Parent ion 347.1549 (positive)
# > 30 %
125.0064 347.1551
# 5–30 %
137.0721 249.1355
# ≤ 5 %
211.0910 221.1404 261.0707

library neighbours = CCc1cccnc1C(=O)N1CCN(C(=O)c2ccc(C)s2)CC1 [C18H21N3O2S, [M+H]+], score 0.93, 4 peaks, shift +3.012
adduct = [M+H]+
formula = C17H22N4O2S
smiles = Cc1ccc(C(=O)N2CCN(C(=O)c3cc(C(C)C)[nH]n3)CC2)s1
instrument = Bruker timsTOF Pro 2
collision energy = 20 eV
ccs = 184.6
